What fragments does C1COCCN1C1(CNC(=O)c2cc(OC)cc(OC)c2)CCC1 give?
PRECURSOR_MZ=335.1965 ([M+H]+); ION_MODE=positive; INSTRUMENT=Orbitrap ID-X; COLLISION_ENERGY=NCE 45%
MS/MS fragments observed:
strong (>30%): 165.055 [C9H9O3+]
medium (5-30%): 88.075 [C4H10NO+] 119.085 [C9H11+] 154.122 [C9H16NO+] 155.070 248.129 [C14H18NO3+]
weak (<5%): 84.080 [C5H10N+] 126.091 [C7H12NO+] 137.060 [C8H9O2+] 142.061
